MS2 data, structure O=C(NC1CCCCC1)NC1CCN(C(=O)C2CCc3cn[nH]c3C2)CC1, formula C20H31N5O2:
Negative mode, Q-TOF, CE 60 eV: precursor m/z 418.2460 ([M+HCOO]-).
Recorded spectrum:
> 30 %: [164.084, 247.159]
5–30 %: [164.079]
≤ 5 %: [241.229]
